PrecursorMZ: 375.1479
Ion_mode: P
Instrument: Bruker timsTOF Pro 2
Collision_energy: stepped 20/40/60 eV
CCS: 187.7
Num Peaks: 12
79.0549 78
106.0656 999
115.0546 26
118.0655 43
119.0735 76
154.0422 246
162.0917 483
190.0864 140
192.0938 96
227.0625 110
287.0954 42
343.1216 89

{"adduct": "[M+H]+", "neutral_losses": "CH4O (methanol) to 343.1216", "formula": "C20H23ClN2O3", "smiles": "CCC(=O)NC(C(=O)NCC(OC)c1ccc(Cl)cc1)c1ccccc1"}
